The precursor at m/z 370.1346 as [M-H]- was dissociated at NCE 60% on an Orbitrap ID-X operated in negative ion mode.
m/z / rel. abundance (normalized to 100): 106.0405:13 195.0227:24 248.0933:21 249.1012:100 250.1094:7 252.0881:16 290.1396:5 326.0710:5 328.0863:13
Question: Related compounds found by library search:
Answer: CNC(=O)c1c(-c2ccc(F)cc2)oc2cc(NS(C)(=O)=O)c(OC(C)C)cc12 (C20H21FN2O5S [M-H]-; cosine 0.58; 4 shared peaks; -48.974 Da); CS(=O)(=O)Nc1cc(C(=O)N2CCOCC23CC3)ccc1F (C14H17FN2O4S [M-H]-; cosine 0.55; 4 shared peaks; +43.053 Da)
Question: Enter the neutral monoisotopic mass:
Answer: 371.1416
Question: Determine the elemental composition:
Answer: C18H21N5O2S
Question: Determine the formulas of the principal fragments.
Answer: 328.0863 C15H14N5O2S-, 326.0710 C15H12N5O2S-, 250.1094 C14H12N5-, 248.0933 C14H10N5-
Question: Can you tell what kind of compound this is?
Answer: Benzenoids > Benzene and substituted derivatives > Benzenesulfonyl compounds
Question: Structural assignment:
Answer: Cc1ncc(-c2ccnc(Nc3ccc(S(C)(=O)=O)cc3)n2)n1C(C)C
